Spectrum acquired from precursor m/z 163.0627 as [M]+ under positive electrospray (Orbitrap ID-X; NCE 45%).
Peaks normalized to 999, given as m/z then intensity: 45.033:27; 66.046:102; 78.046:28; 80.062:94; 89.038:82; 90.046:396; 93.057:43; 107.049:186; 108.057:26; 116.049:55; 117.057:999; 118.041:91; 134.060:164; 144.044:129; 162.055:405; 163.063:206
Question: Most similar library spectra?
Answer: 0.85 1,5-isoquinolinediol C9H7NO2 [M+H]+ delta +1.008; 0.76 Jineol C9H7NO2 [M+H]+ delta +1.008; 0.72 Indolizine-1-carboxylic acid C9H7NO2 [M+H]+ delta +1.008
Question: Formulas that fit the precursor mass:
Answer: C9H9NO2 (-0.5 ppm), C4H10ClN5 (+4.8 ppm)
Question: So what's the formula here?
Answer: C9H9NO2
Question: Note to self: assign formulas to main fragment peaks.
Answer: 162.055 C9H8NO2+; 144.044 C9H6NO+; 134.060 C8H8NO+; 118.041 C8H6O+; 117.057 C8H7N+; 107.049 C7H7O+; 90.046 C7H6+; 89.038 C7H5+
Question: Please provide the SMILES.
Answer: O=C(O)c1cccc2c1NCC2
